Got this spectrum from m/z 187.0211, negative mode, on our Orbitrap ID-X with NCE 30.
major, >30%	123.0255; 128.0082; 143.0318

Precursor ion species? [M-H]-. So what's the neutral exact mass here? 188.0285. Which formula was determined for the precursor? C8H5F2O3-. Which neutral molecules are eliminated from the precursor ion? CO2 (carbon dioxide) to 143.0318. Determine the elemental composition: C8H6F2O3. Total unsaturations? 5. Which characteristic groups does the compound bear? carboxylic acid, methoxy, benzene ring, aryl fluoride. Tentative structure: COc1ccc(F)c(C(=O)O)c1F. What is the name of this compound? 2,6-Difluoro-3-methoxybenzoic acid.
